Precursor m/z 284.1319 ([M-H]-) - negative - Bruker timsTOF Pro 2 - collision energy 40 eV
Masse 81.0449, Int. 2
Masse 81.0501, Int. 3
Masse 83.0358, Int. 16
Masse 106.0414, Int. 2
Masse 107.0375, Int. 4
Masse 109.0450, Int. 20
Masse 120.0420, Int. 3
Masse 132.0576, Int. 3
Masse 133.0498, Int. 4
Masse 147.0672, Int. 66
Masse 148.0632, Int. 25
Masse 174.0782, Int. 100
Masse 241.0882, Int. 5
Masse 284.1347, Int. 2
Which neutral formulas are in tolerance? C9H24ClN5OS (+0.6 ppm), C15H16FN5 (+0.7 ppm), C14H23NO3S (-2.4 ppm), C14H20FNO4 (+5.4 ppm), C14H21ClFN3 (-5.7 ppm); 22 CHNOPSFCl formulas within 10 ppm
Molecular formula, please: C15H16FN5
Sum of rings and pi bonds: 10
Annotation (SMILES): Cc1cc(NC(C)Cc2ccc(F)cc2)n2ncnc2n1
